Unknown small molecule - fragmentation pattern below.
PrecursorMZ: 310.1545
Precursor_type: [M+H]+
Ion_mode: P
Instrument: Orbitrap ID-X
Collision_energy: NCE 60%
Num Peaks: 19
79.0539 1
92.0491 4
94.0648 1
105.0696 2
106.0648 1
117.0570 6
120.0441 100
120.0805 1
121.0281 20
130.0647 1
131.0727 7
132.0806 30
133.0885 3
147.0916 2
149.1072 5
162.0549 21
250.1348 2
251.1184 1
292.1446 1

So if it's [M+H]+, the molecule itself is 310.1545 - 1.0073 = 309.1472 Da.
Formula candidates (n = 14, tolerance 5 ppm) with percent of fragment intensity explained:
C13H20ClN7 +1.1 ppm, 79%
C18H19N3O2 -1.6 ppm, 100%
C11H16FN9O +3.4 ppm, 79%
C12H25Cl2N5 -4.8 ppm, 48%
Only C18H19N3O2 explains m/z 292.1446, assigning it to C18H18N3O+; C13H20ClN7 does not.
C18H19N3O2 is favoured by the fragmentation data (-1.6 ppm; RDBE 11).
With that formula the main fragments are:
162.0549 C9H8NO2+, loss of C9H12N2
132.0806 C9H10N+, loss of C9H10N2O2
131.0727 C9H9N+, loss of C9H11N2O2
120.0441 C7H6NO+, loss of C11H14N2O
117.0570 C8H7N+, loss of C10H13N2O2
Here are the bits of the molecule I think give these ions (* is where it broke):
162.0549 *C(=O)c1ccc(NC(C)=O)cc1
132.0806 *Cc1ccc(C2CC2)nc1
131.0727 *Cc1ccc(C2CC2)nc1
117.0570 *c1ccc(C2CC2)nc1
So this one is N-[(6-cyclopropylpyridin-3-yl)methyl]-4-acetamidobenzamide, C18H19N3O2, with SMILES CC(=O)Nc1ccc(C(=O)NCc2ccc(C3CC3)nc2)cc1.
